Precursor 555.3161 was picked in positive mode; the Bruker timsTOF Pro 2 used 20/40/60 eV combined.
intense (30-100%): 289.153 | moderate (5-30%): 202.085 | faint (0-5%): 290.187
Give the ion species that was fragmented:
[2M+Na]+
Neutral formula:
C14H22N2O3
Calculated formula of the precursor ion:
C28H44N4NaO6+
For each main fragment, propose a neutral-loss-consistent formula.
289.153 C14H22N2NaO3+; 202.085 C10H13NNaO2+
In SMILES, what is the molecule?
CN(C)C(=O)CC1(O)CCCN(Cc2ccco2)C1
